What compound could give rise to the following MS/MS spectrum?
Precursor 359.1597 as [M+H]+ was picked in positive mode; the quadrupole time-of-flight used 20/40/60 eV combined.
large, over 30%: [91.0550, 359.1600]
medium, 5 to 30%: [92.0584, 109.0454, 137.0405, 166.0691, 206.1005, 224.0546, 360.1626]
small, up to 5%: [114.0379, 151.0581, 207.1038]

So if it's [M+H]+, the molecule itself is 359.1597 - 1.0073 = 358.1524 Da.
Of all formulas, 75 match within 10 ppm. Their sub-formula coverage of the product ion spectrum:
C17H24F2N2O2S -0.6 ppm, 92%
C14H22F4N2O4 +2.4 ppm, 93%
C20H23FN2OS +2.5 ppm, 90%
C12H19FN8O4 +3.1 ppm, 93%
C17H21F3N2O3 +5.6 ppm, 92%
Fragments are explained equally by C20H23FN2OS and C14H22F4N2O4; identified formula C20H23FN2OS (+2.5 ppm, RDBE 10).
Observed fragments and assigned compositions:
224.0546 C11H11FNOS+, loss of C9H13N
137.0405 C8H6FO+, loss of C12H18N2S
109.0454 C7H6F+, loss of C13H18N2OS; fluorobenzyl
Product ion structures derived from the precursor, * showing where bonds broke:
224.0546 *SCC(*)CNC(=O)c1ccc(C)c(F)c1
137.0405 *C(=O)c1ccc(C)c(F)c1
109.0454 *c1ccc(C)c(F)c1
Pretty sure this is Cc1ccc(C(=O)NCC2CSCCN2Cc2ccccc2)cc1F - formula checks out as C20H23FN2OS.
